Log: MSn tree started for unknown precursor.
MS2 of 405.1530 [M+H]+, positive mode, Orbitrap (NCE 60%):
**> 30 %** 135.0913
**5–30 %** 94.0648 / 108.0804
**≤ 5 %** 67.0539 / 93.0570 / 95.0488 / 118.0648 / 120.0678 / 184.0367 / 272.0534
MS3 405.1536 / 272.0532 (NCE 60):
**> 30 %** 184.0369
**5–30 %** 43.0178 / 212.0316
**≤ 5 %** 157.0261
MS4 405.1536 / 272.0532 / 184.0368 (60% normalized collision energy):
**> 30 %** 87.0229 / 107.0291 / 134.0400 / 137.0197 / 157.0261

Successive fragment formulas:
C20H20F3N4O2+, minus C5H12FN3 gives C15H8F2NO2+
1. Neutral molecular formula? C20H19F3N4O2
2. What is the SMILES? Cc1oc(-c2cccc(C(F)(F)F)c2)nc1C(=O)NC1CCCc2nn(C)cc21
